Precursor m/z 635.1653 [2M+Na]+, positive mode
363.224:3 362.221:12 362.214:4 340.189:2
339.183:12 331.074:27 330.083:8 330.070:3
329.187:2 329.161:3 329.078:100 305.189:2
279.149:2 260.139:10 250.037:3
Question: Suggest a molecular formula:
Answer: C14H15ClN4O2
Question: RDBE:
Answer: 9
Question: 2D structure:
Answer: Cc1noc(CNc2ccc(C(=O)NC3CC3)c(Cl)c2)n1
Question: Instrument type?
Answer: Bruker timsTOF Pro 2
Question: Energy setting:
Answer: stepped 20/40/60 eV
Question: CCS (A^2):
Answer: 288.0
